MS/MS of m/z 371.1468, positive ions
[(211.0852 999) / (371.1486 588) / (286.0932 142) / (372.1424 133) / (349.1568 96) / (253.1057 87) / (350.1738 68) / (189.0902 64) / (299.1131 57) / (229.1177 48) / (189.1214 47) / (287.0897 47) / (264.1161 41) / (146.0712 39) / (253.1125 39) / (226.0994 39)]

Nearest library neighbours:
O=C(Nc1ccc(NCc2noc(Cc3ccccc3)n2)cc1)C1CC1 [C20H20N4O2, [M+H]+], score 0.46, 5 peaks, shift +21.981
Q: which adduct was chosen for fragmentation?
[M+Na]+
Q: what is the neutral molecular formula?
C20H20N4O2
Interpreted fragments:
286.0932 C16H13N3NaO+; 253.1057 C12H14N4NaO+; 211.0852 C11H12N2NaO+
Compound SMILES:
N(Cc1noc(Cc2ccccc2)n1)c1ccc(N2CCCC2=O)cc1
MS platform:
Bruker timsTOF Pro 2
CE:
20 eV
CCS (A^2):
258.0
